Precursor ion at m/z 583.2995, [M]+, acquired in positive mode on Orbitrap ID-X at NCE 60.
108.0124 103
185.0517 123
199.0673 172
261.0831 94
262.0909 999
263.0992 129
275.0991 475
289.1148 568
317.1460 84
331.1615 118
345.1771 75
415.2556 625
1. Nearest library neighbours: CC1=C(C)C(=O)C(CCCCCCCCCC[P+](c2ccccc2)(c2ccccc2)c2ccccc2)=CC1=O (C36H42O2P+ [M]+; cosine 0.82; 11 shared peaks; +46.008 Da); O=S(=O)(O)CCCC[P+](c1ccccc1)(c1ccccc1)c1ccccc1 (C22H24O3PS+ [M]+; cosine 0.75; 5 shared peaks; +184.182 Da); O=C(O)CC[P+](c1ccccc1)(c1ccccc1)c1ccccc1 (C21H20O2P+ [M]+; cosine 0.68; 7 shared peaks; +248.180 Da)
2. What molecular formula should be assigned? C37H44O4P+
3. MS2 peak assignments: 415.2556 C29H36P+, 289.1148 C20H18P+, 262.0909 C18H15P+
4. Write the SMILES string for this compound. COc1cc(C(=O)OCCCCCCCCCCC[P+](c2ccccc2)(c2ccccc2)c2ccccc2)ccc1O
